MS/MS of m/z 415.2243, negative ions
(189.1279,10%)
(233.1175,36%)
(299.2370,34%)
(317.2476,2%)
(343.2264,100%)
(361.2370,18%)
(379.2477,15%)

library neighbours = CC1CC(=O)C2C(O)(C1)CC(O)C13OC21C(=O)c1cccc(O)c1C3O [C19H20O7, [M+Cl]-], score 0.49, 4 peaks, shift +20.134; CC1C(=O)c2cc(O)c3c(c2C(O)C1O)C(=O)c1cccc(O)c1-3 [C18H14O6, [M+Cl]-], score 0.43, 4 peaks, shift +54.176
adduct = [M+Cl]-
formula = C22H36O5
fragments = 379.2477 C22H35O5-, 361.2370 C22H33O4-, 343.2264 C22H31O3-, 299.2370 C21H31O-, 233.1175 C14H17O3-
smiles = OC(C=CC1C(O)CC(=O)C1CCCCC=CC(=O)O)CC(C)CCCC
name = Limaprost
instrument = Orbitrap ID-X
collision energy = NCE 20
